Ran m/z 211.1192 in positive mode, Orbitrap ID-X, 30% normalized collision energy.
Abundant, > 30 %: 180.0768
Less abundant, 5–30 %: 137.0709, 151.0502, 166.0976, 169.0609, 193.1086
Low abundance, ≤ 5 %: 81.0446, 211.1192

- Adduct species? [M+H]+
- What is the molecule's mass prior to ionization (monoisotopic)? 210.1117
- Fragment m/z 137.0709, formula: C7H9N2O+
- Which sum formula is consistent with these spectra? C9H14N4O2
- Double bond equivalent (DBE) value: 5
- Functional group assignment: amide; imidazole
- Annotation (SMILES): C(=O)(NC)c1c(C(=O)NC)ncn1CC
- Which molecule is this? Etimizol
